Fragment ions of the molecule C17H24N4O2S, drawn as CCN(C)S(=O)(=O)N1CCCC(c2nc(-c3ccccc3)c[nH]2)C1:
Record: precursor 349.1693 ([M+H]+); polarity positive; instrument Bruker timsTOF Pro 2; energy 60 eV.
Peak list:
    197.108   100 C13H13N2+
    195.093   32 C13H11N2+
    184.100   29 C12H12N2+
    183.092   30 C12H11N2+
    182.085   29 C12H10N2+
    171.093   37 C11H11N2+
    158.084   25 C10H10N2+
    157.077   15 C10H9N2+
    145.077   40 C9H9N2+
    118.066   80 C8H8N+
    91.055   36
CCS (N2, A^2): 180.8
